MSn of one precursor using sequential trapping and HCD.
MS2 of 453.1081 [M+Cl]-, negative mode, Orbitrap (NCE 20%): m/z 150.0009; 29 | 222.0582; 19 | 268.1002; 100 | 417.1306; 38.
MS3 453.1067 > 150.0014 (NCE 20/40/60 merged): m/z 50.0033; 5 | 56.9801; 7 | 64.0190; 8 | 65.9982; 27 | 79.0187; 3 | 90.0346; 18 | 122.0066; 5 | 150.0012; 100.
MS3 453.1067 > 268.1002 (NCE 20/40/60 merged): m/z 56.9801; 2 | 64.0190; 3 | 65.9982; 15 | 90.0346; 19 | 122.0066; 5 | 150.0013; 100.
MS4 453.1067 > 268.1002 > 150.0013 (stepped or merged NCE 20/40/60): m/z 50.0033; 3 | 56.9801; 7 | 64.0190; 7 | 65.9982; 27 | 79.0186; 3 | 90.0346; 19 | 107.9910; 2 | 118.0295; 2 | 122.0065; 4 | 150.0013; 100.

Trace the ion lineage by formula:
C21H26ClN2O3S2- -(C14H22ClNO2S)-> C7H4NOS-
C21H26ClN2O3S2- -(C8H8ClNS)-> C13H18NO3S- -(C6H14O2)-> C7H4NOS-
{"formula": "C21H26N2O3S2", "smiles": "CCOC(=O)c1c(NC(=S)NCc2ccccc2)sc2c1CC(C)(CC)OC2"}
